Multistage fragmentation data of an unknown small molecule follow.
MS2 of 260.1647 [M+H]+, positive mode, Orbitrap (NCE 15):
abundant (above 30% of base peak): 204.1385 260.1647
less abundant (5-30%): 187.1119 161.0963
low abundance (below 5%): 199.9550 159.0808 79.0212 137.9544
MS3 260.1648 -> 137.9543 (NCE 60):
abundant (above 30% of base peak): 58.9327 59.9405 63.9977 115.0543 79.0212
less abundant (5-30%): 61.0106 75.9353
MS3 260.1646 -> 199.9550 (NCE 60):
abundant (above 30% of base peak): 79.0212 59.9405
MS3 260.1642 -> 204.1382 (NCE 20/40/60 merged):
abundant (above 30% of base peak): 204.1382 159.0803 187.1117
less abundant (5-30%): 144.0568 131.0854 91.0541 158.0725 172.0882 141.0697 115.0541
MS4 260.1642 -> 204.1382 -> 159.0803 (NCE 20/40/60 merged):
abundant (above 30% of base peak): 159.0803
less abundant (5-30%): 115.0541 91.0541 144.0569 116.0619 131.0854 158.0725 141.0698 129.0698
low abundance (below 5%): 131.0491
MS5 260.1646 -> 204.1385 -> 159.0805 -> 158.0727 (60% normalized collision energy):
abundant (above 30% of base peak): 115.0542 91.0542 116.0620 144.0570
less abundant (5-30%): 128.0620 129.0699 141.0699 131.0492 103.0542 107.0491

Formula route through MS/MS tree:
C16H22NO2+ -(C3H4O)-> C13H18NO+ -(C2H7N)-> C11H11O+ -(H)-> C11H10O+
Question: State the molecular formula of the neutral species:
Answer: C16H21NO2
Question: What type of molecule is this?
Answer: Indanes
Question: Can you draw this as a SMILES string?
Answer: CCC(=O)NCCC1CCc2ccc3c(c21)CCO3
Question: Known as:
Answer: Ramelteon
